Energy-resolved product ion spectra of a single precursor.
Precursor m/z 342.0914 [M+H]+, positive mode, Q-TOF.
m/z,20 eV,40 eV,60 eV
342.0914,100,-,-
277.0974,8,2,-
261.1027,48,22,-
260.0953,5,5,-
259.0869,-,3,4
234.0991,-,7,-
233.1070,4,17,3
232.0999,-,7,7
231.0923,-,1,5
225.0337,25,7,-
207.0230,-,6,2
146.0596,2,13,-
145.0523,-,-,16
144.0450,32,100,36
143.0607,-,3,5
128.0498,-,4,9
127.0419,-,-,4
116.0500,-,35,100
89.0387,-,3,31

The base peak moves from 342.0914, C17H16N3O3S+, at the lowest energy to 116.0500, C8H6N+, at the highest.
Question: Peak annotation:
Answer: 261.1027 C17H13N2O+; 233.1070 C16H13N2+; 146.0596 C9H8NO+; 145.0523 C9H7NO+; 144.0450 C9H6NO+; 116.0500 C8H6N+; 89.0387 C7H5+
Question: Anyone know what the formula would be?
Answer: C17H15N3O3S
Question: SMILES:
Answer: n12ccccc1cc(C(=O)N1CCc3ccc(S(N)(=O)=O)cc31)c2
